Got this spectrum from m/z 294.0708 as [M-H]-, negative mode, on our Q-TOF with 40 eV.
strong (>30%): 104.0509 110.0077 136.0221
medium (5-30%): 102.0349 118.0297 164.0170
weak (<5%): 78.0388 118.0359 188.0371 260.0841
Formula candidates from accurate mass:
C16H13N3OS (+0.5 ppm), C18H14ClNO (+5.7 ppm), C18H11F2NO (-9.5 ppm); 41 CHNOPSFCl formulas within 10 ppm
Molecular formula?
C16H13N3OS
Major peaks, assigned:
164.0170 C8H6NOS-; 136.0221 C7H6NS-; 118.0297 C7H4NO-; 110.0077 C5H4NS-; 104.0509 C7H6N-; 102.0349 C7H4N-
Proposed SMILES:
N#Cc1ccc(N2CCC(Sc3ccncc3)C2=O)cc1
